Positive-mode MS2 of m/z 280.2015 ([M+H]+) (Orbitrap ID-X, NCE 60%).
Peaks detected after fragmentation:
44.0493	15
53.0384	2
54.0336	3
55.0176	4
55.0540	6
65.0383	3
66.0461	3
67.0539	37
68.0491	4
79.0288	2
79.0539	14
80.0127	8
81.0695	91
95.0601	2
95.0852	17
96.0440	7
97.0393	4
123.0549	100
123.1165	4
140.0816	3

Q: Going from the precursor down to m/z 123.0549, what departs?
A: C9H19NO
Q: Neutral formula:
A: C15H25N3O2
Q: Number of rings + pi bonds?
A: 5
Q: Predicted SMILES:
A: CC(NC(CCO)C1CCCCC1)c1ccc(=O)[nH]n1
